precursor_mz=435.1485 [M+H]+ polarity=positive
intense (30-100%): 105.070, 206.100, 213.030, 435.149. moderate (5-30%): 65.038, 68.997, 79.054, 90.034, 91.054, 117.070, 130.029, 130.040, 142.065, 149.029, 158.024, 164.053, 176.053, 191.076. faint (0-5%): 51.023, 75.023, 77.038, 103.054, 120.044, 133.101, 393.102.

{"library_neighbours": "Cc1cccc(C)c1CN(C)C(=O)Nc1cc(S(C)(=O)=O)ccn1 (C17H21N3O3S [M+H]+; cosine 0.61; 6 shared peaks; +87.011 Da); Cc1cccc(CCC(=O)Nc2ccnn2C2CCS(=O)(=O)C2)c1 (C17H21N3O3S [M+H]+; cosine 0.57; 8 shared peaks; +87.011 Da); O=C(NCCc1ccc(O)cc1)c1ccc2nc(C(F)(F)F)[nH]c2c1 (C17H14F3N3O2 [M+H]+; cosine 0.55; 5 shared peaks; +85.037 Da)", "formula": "C23H22N4O3S", "rdbe": "15", "name": "4-hydroxy-2-[6-(3-isopropyl-5-methylphenoxy)-2-(methylsulfanyl)-4-pyrimidinyl]-1(2H)-phthalazinone", "smiles": "CSc1nc(Oc2cc(C)cc(C(C)C)c2)cc(-n2[nH]c(=O)c3ccccc3c2=O)n1", "instrument": "Orbitrap ID-X, MSn scans merged into one pseudo-MS2", "collision_energy": "NCE 20/40/45/60 merged"}
